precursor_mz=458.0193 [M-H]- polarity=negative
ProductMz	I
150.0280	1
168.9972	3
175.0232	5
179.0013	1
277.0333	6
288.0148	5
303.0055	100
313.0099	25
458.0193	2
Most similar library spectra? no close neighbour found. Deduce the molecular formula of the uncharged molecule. C18H11Cl2F4N5O. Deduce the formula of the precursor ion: C18H10Cl2F4N5O-. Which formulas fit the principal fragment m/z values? 303.0055 C11H4ClF4N4-; 175.0232 C5H2F3N4-; 168.9972 C7H3ClFN2-. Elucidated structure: O=C(NC(=Nc1cc(C(F)(F)F)[nH]n1)Nc1cc(F)cc(Cl)c1)c1cccc(Cl)c1. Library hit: Parimifasor. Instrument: Orbitrap ID-X. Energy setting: NCE 30.
